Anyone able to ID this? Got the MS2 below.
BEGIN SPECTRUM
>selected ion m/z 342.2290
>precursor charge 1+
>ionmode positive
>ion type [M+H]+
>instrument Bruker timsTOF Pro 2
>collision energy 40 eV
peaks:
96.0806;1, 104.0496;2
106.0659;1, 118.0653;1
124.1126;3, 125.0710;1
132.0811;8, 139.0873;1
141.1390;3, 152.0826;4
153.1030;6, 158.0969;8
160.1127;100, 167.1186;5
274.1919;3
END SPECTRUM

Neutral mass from [M+H]+: 342.2290 - 1.0073 = 341.2217 Da.
There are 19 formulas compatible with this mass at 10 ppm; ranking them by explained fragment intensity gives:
C19H27N5O +0.5 ppm, 100%
C16H28FN5O2 -2.9 ppm, 92%
C17H32N3O2P -4.4 ppm, 92%
C16H31N5OS -9.4 ppm, 92%
C19H32FNOS +8.4 ppm, 79%
C19H27N5O is favoured by the fragmentation data (+0.5 ppm; RDBE 9).
Going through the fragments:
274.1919 C16H24N3O+, loss of C3H4N2
167.1186 C9H15N2O+, loss of C10H13N3
160.1127 C11H14N+, loss of C8H14N4O
158.0969 C11H12N+, loss of C8H16N4O
153.1030 C8H13N2O+, loss of C11H15N3
152.0826 C7H10N3O+, loss of C12H18N2
132.0811 C9H10N+, loss of C10H18N4O
Everything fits 3-[3-(1H-imidazol-1-yl)propyl]-1-methyl-1-(1-phenylpiperidin-3-yl)urea, C19H27N5O, SMILES CN(C(=O)NCCCn1ccnc1)C1CCCN(c2ccccc2)C1.
